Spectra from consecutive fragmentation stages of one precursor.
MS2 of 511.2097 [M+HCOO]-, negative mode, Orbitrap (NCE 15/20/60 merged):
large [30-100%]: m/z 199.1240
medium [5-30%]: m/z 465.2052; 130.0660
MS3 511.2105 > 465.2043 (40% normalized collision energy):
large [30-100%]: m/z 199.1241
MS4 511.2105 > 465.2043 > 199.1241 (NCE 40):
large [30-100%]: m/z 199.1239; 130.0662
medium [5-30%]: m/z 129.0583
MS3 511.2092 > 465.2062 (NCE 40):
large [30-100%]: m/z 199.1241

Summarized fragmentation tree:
C28H27N6O4- -(CH2O2)-> C27H25N6O2- -(C14H10N4O2)-> C13H15N2-
Molecular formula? C27H26N6O2. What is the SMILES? O=C(Nc1cccc(Cn2nc3ccccn3c2=O)c1)N1CCCC(c2cc3ccccc3[nH]2)C1.
